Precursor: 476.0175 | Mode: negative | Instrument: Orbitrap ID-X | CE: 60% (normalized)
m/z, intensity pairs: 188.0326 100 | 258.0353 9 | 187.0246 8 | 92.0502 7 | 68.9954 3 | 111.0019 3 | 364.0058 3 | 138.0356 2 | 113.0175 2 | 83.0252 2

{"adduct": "[M-H]-", "formula": "C15H13F6N3O4S2", "smiles": "CC(=O)Nc1nc(C)c(S(=O)(=O)Nc2ccc(C(O)(C(F)(F)F)C(F)(F)F)cc2)s1"}
